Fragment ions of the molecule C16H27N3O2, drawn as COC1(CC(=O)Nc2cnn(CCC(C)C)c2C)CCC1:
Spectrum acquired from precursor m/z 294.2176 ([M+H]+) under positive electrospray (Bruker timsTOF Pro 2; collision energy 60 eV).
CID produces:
intense, over 30%: 124.051 [C5H6N3O+],96.056 [C4H6N3+]
moderate, 5 to 30%: 110.071 [C5H8N3+],107.025 [C5H3N2O+],97.040,85.065 [C5H9O+],82.053 [C4H6N2+],81.045 [C4H5N2+]
faint, up to 5%: 136.087 [C7H10N3+],136.052 [C6H6N3O+],134.073 [C7H8N3+],92.050 [C6H6N+],79.030 [C4H3N2+]
Collision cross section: 177.5
